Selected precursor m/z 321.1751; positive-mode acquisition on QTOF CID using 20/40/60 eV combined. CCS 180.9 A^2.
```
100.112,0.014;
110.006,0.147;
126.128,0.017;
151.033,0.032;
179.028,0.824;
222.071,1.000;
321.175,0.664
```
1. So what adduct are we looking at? [M+H]+
2. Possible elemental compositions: C16H24N4OS (+2.3 ppm), C14H29N2O2PS (-2.8 ppm), C14H26FN2O3P (+4.1 ppm), C8H23ClF2N8O (+8.4 ppm); 27 CHNOPSFCl formulas within 10 ppm
3. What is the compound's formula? C16H24N4OS
4. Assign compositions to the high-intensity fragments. 222.071 C10H12N3OS+; 179.028 C8H7N2OS+; 151.033 C7H7N2S+
5. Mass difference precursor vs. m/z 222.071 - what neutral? C6H13N
6. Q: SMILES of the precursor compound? Cc1nn(C)c2sc(C(=O)NCCN3CCCCC3C)cc12
